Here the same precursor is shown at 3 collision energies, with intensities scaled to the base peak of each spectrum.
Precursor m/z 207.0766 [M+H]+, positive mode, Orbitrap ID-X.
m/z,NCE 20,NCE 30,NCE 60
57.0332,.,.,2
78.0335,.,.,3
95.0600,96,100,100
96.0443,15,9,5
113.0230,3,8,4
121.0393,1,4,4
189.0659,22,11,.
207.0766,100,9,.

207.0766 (C10H11N2O3+) dominates at low energy and 95.0600 (C5H7N2+) at high energy.
Question: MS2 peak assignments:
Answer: 189.0659 C10H9N2O2+, 96.0443 C5H6NO+, 95.0600 C5H7N2+
Question: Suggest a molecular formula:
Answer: C10H10N2O3
Question: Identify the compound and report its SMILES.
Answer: O=C(O)C1CC1C(=O)Nc1ccncc1
